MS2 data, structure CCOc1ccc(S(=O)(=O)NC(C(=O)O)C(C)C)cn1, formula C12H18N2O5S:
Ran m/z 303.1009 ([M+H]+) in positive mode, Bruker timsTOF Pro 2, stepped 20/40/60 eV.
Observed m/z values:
# +++ (30-100%)
95.037,303.100,275.070,229.065
# ++ (5-30%)
137.108,160.006,72.081,109.076,77.026,175.017,78.034,94.029
# + (0-5%)
157.993,96.044,165.102,66.034
